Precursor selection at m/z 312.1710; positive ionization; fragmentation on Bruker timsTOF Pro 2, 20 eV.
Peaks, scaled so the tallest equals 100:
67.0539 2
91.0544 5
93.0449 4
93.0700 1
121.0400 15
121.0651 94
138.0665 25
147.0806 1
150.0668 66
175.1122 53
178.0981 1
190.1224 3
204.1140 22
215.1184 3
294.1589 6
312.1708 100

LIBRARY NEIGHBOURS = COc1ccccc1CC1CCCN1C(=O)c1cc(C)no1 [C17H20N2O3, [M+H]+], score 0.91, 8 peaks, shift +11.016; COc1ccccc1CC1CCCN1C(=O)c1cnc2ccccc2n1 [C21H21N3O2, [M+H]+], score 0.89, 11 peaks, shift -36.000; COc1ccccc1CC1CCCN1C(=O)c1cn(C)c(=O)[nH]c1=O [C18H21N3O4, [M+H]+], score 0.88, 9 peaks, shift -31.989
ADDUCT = [M+H]+
FORMULA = C18H21N3O2
DIAGNOSTIC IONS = 91.0544 = benzyl/tropylium
SMILES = COc1ccccc1CC1CCCN1C(=O)c1cnc(C)cn1
